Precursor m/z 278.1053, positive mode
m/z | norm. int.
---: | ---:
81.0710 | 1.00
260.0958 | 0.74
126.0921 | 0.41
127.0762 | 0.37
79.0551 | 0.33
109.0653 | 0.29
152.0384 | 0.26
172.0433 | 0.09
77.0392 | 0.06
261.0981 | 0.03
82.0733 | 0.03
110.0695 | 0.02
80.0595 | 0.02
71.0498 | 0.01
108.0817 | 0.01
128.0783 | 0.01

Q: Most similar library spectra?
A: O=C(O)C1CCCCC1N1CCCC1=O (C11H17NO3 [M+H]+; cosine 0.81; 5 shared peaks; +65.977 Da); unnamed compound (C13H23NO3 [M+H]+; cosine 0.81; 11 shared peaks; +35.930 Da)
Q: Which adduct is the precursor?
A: [M+H]+
Q: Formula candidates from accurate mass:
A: C11H19NO5S (-1.3 ppm), C6H18Cl2FN7 (-1.6 ppm), C7H13ClFN9 (+5.0 ppm), C6H14F3N5O4 (-6.4 ppm), C9H18F3NO3S (+7.5 ppm); 25 CHNOPSFCl formulas within 10 ppm
Q: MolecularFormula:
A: C11H19NO5S
Q: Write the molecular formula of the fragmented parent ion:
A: C11H20NO5S+
Q: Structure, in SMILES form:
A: O=C(O)C1CCC(NS(=O)(=O)C2CCOC2)CC1
Q: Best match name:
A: 4-(oxolane-3-sulfonamido)cyclohexane-1-carboxylic acid
Q: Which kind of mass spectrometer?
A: Bruker timsTOF Pro 2
Q: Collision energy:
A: stepped 20/40/60 eV
Q: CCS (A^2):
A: 154.4
